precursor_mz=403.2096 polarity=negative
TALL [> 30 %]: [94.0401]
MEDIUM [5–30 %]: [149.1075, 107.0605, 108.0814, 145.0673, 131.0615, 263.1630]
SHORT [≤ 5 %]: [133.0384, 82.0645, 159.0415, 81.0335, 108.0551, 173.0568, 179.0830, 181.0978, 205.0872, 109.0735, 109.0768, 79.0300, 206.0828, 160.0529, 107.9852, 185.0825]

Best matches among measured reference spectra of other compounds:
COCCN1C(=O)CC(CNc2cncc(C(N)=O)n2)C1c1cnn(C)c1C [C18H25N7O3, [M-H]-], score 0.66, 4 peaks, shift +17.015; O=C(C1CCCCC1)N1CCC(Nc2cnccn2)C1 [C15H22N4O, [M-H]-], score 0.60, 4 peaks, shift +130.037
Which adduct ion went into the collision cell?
[M+HCOO]-
Possible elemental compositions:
C18H26N6O2 (-0.9 ppm), C23H28F2O (+1.6 ppm), C13H29F3N6S (-3.5 ppm), C12H32Cl2N8 (-3.6 ppm); 40 CHNOPSFCl formulas within 10 ppm
Suggest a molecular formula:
C18H26N6O2
Product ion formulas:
149.1075 C9H13N2-, 131.0615 C8H7N2-, 108.0814 C7H10N-, 108.0551 C5H6N3-, 107.0605 C6H7N2-, 94.0401 C4H4N3-, 82.0645 C5H8N-
SMILES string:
n1cc(C2C(CNc3cnccn3)CC(=O)N2CCOC)cn1C(C)C
Instrument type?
Bruker timsTOF Pro 2
Collision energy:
60 eV
CCS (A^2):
194.2
